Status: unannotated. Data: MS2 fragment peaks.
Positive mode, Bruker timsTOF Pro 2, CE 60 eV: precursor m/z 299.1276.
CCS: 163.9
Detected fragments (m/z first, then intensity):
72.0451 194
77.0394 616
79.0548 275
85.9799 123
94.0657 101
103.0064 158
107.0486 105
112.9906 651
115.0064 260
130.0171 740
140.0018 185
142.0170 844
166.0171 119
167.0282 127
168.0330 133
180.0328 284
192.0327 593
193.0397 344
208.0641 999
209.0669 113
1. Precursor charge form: [M+H]+
2. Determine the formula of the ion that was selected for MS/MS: C13H20ClN4O2+
3. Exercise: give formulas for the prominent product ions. 208.0641 C10H11ClN3+, 142.0170 C5H5ClN3+, 130.0171 C4H5ClN3+
4. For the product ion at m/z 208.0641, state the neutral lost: C3H9NO2
5. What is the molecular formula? C13H19ClN4O2
6. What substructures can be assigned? amide, alcohol, aniline nitrogen, piperidine, pyrimidine, aryl chloride
7. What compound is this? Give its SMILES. CN(C)C(=O)CC1(O)CCCN(c2ncc(Cl)cn2)C1
